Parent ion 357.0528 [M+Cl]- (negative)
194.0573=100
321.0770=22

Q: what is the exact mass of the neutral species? 322.0833. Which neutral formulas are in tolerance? C7H14F4N6O2S (-0.3 ppm), C14H15ClN4O3 (+0.4 ppm), C12H11FN6O4 (+2.5 ppm), C8H19FN2O8S (-3.8 ppm), C12H19FN2O3S2 (+4.0 ppm); 42 CHNOPSFCl formulas within 5 ppm. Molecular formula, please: C14H15ClN4O3. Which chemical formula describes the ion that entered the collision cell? C14H15Cl2N4O3-. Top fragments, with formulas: 321.0770 C14H14ClN4O3-, 194.0573 C8H8N3O3-. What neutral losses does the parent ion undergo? ClH (hydrogen chloride) to 321.0770. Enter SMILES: COCc1cc(=O)n(CC(=O)Nc2ccc(Cl)cc2)c(N)n1. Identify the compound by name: 2-[2-AMINO-4-(METHOXYMETHYL)-6-OXO-1,6-DIHYDROPYRIMIDIN-1-YL]-N-(4-CHLOROPHENYL)ACETAMIDE. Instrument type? Orbitrap ID-X. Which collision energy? NCE 15.
